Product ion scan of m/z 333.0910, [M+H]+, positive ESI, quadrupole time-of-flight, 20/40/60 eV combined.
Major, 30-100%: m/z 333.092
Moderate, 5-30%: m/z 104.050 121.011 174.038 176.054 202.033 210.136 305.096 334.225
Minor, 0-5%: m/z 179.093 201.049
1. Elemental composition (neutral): C16H16N2O4S
2. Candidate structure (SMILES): Cc1nc(-c2ccccc2)sc1C(=O)N1CCOC(C(=O)O)C1
